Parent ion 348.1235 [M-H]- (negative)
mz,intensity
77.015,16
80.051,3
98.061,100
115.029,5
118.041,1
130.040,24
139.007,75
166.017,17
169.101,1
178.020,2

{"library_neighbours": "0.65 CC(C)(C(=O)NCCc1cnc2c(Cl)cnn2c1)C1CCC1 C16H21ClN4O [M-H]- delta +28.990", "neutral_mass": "349.1306", "formula": "C16H20ClN5O2", "precursor_ion": "C16H19ClN5O2-", "smiles": "n1cc(CCNC(=O)CCNC(=O)C2CCC2)cn2ncc(Cl)c12", "instrument": "Bruker timsTOF Pro 2", "collision_energy": "60 eV", "ccs": "186.3"}
